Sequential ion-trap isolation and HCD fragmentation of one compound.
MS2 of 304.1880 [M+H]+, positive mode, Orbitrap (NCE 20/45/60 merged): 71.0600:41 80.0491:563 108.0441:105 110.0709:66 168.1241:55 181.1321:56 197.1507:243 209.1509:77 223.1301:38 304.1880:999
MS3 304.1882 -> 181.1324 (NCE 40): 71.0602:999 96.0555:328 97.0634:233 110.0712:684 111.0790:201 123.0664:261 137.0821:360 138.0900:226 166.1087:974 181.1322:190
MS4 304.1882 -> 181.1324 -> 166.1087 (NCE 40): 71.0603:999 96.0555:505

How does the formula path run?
C14H22N7O+ -(C6H7N2O)-> C8H15N5+ -(CH3)-> C7H12N5+
Which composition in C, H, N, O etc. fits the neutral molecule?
C14H21N7O
Can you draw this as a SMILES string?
CN(C)c1nc(CNC(=O)Cn2cccc2)nc(N(C)C)n1
